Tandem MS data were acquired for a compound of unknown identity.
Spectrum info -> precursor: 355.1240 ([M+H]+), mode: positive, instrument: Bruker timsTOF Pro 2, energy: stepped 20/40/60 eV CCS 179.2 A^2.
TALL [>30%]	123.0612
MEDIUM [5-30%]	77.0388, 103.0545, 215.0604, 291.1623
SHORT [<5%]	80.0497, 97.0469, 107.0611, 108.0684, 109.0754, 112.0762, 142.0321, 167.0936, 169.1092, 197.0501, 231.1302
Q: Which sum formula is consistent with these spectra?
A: C15H19FN4O3S
Q: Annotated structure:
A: c1(CS(=O)(=O)N2CC(OC)C(c3c[nH]nn3)C2)ccc(C)cc1F
